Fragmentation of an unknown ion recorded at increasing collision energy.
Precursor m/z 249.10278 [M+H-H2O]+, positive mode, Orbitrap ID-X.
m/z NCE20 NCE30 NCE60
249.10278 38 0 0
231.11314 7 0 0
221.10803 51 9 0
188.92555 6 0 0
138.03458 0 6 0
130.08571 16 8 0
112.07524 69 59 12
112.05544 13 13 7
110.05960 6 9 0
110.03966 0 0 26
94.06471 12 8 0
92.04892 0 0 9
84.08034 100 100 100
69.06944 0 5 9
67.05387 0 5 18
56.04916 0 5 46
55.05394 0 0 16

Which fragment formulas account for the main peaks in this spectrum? 221.10803 C12H14FN2O+, 130.08571 C6H12NO2+, 112.07524 C6H10NO+, 112.05544 C6H7FN+, 110.03966 C6H5FN+, 94.06471 C6H8N+, 84.08034 C5H10N+, 67.05387 C5H7+. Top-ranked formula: C13H15FN2O3. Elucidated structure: O=C(O)C1CCCN(C(=O)Nc2ccccc2F)C1.
